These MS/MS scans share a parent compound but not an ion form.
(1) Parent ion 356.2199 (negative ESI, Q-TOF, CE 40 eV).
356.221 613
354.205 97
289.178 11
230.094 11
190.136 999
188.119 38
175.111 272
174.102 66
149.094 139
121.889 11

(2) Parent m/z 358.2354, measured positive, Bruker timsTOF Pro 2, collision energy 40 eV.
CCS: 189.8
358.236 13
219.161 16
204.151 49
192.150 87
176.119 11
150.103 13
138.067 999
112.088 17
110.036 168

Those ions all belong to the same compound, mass 357.2272 from 356.2199 as [M-H]-, 357.2281 from 358.2354 as [M+H]+.
Anyone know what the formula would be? C18H27N7O
Assign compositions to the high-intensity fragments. from the [M+H]+ precursor, 204.151 C12H18N3+; 192.150 C11H18N3+; 138.067 C6H8N3O+; 110.036 C4H4N3O+
Please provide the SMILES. CCn1nc(C)c(C(=O)N2CC(c3nc(C(C)C)n[nH]3)C(C3CC3)C2)n1
